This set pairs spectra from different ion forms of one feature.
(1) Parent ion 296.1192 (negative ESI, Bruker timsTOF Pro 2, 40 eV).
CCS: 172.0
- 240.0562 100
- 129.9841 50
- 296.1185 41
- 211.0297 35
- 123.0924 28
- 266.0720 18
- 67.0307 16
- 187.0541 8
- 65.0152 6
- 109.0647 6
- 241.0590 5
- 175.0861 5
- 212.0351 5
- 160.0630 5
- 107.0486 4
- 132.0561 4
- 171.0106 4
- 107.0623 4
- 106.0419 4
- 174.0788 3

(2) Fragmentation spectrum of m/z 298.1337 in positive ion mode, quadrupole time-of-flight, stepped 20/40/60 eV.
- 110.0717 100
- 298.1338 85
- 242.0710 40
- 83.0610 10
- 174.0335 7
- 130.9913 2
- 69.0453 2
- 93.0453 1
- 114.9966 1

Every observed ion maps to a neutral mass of 297.1265 from 296.1192 as [M-H]-, 297.1264 from 298.1337 as [M+H]+.
- Based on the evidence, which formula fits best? C12H19N5O2S
- Formula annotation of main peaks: from the [M+H]+ precursor, 242.0710 C8H12N5O2S+; 174.0335 C5H8N3O2S+; 110.0717 C5H8N3+; 83.0610 C4H7N2+
- Compound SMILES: Cc1cc(NS(=O)(=O)c2cnn(C(C)(C)C)c2)n(C)n1
